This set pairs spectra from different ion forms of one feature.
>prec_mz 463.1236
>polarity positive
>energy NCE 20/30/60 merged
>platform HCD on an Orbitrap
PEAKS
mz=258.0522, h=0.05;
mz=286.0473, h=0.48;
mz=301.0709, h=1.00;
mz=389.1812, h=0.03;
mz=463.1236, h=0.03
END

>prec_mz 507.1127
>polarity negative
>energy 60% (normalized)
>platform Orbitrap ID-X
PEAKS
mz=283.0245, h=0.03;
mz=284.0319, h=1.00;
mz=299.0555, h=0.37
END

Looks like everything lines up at 462.1163 from 463.1236 as [M+H]+, 462.1145 from 507.1127 as [M+HCOO]- neutral.
Q: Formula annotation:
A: C22H22O11
Q: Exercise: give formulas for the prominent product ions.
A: from the [M+HCOO]- precursor, 299.0555 C16H11O6-; 284.0319 C15H8O6-; 283.0245 C15H7O6-
Q: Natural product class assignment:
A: Shikimates and Phenylpropanoids > Flavonoids
Q: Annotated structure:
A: COc1ccc(-c2cc(=O)c3c(O)cc(OC4OC(CO)C(O)C(O)C4O)cc3o2)cc1O
Q: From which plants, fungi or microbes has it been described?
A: Ferulopsis hystrix, Galium verum, Galium mollugo, Galium album
